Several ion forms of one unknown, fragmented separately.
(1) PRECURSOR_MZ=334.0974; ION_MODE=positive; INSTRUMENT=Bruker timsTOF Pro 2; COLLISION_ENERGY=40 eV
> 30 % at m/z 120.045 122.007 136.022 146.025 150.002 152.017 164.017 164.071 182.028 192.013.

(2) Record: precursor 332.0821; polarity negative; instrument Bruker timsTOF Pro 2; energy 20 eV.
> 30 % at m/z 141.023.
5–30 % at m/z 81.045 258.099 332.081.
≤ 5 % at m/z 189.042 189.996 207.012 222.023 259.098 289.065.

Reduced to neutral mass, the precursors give 333.0901 from 334.0974 as [M+H]+; 333.0894 from 332.0821 as [M-H]-.
- Give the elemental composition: C14H15N5O3S
- Main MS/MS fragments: from the [M-H]- precursor, 222.023 C10H8NO3S-, 207.012 C10H7O3S-, 141.023 C4H5N4S-
- Molecular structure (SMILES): O=C(CSc1nnnn1C1CC1)Nc1cccc(C(=O)OC)c1
